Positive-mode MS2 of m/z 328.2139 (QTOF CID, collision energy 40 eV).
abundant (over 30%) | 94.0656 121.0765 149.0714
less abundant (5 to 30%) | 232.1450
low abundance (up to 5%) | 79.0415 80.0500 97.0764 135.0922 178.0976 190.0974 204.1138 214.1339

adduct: [M+H]+
formula: C18H25N5O
rdbe: 9
smiles: Cc1cc(C)n(C2CCCN(C(=O)c3ccnc(N(C)C)c3)C2)n1
